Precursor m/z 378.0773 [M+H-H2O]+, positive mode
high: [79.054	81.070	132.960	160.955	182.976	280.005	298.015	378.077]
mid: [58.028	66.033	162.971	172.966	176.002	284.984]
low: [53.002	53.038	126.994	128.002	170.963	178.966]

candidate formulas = C18H19Cl2N3O3 (+0.6 ppm), C11H19Cl2N9OS (-1.1 ppm), C14H11F2N7O5 (+4.1 ppm); 85 CHNOPSFCl formulas within 5 ppm
formula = C18H19Cl2N3O3
precursor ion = C18H18Cl2N3O2+
rdbe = 10
smiles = CN(CC1(O)CCCC1)C(=O)c1ccc(Oc2cccc(Cl)c2Cl)nn1
instrument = Orbitrap ID-X
collision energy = stepped or merged NCE 20/30/60
